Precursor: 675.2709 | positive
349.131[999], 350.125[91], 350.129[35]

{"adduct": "[2M+Na]+", "formula": "C14H22N4O3S", "instrument": "Bruker timsTOF Pro 2", "collision_energy": "20 eV", "ccs": "245.5"}
